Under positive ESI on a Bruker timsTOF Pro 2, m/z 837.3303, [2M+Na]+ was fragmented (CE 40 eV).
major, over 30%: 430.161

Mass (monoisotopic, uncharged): 407.1706
What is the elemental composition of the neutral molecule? C20H21N7O3
